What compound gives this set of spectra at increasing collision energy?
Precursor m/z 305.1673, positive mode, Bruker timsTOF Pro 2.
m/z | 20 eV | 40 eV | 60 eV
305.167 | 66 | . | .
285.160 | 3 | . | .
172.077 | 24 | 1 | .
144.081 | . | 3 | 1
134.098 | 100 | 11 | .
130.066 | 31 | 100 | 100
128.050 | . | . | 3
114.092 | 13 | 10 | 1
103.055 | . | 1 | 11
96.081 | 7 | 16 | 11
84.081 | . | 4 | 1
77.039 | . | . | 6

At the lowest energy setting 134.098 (C6H13FNO+) is the base peak; at the highest, 130.066 (C9H8N+) is.
- Which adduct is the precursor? [M+H]+
- Anyone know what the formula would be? C17H21FN2O2
- Identity: 1-[3-fluoro-3-(hydroxymethyl)piperidin-1-yl]-3-(1H-indol-5-yl)propan-1-one
- Putative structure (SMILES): O=C(CCc1ccc2[nH]ccc2c1)N1CCCC(F)(CO)C1
